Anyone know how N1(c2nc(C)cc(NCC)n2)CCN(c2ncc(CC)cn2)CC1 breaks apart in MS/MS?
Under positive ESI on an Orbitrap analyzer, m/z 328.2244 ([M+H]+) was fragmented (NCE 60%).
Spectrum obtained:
83.060 (4), 94.065 (4), 108.055 (5), 108.081 (3), 109.076 (4), 123.092 (3), 135.079 (6), 136.087 (6), 150.103 (68), 151.098 (14), 158.071 (5), 176.118 (9), 177.114 (4), 179.129 (100), 205.145 (6)
